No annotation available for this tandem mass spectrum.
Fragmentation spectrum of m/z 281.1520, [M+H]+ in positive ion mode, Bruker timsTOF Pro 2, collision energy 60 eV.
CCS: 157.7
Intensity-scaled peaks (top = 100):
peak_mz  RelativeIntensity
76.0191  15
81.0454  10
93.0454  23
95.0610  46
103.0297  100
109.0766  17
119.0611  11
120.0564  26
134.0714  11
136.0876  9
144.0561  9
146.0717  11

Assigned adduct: [M+H]+. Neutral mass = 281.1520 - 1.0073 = 280.1447 Da.
How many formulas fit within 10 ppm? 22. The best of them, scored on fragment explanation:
C12H17FN6O -0.2 ppm, 100%
C14H21ClN4 -2.7 ppm, 97%
C15H16N6 +3.9 ppm, 100%
C12H20N6S -8.2 ppm, 100%
C14H20N2O4 +8.6 ppm, 77%
Result: C15H16N6 (+3.9 ppm, RDBE 11). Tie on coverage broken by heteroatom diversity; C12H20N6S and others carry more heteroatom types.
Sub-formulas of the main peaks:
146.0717 C8H8N3+, loss of C7H9N3
134.0714 C7H8N3+, loss of C8H9N3
120.0564 C6H6N3+, loss of C9H11N3
103.0297 C6H3N2+, loss of C9H14N4
95.0610 C5H7N2+, loss of C10H10N4
93.0454 C5H5N2+, loss of C10H12N4
76.0191 C5H2N+, loss of C10H15N5
Fragmentation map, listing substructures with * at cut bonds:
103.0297 *c1cccc(C#N)n1
95.0610 *c1nccnc1C
93.0454 *c1nccnc1C
76.0191 *c1cccc(*)n1
The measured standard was 6-[4-(3-methylpyrazin-2-yl)piperazin-1-yl]pyridine-2-carbonitrile (C15H16N6), SMILES Cc1nccnc1N1CCN(c2cccc(C#N)n2)CC1.
